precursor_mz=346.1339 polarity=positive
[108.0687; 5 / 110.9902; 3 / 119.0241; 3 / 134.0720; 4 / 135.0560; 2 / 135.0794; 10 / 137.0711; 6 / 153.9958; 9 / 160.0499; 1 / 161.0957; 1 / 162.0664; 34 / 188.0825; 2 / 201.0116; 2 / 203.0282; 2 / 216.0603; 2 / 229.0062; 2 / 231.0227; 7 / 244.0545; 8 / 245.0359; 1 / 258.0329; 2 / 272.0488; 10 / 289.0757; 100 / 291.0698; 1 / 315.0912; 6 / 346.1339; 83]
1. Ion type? [M+H]+
2. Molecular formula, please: C16H19N5O2S
3. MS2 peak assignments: 315.0912 C15H15N4O2S+, 289.0757 C13H13N4O2S+, 272.0488 C13H10N3O2S+, 244.0545 C12H10N3OS+, 231.0227 C11H7N2O2S+, 162.0664 C8H8N3O+, 153.9958 C6H4NO2S+, 108.0687 C6H8N2+
4. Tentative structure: CN1CCN(c2ccc(NC(=O)c3cc(C(N)=O)cs3)cn2)CC1
5. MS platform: Bruker timsTOF Pro 2
6. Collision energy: 20/40/60 eV combined
7. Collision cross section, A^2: 179.7
